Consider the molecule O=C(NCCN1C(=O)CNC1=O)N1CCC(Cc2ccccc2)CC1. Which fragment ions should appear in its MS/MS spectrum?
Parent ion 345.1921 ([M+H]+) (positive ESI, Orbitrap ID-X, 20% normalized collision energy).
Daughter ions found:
>30%: [202.1228 176.1436]
5-30%: [345.1922 170.0563 126.0662 91.0543]
<5%: [159.1169 157.1012 117.0699]
